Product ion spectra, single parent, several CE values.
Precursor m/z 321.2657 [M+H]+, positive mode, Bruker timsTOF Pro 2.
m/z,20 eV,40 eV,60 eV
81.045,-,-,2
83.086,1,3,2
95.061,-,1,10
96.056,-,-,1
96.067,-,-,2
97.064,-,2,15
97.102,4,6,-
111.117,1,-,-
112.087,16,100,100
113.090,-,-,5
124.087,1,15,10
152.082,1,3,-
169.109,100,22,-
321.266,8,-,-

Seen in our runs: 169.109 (C7H13N4O+) tops the low-energy scan, 112.087 (C5H10N3+) tops the high-energy scan.
For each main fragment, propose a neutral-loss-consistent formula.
169.109 C7H13N4O+; 124.087 C6H10N3+; 112.087 C5H10N3+; 97.064 C6H9O+; 95.061 C5H7N2+
Formula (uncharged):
C18H32N4O
Connectivity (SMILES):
Cc1cc(NC(=O)CNC(C)(C)CC2CCCCCC2)n(C)n1
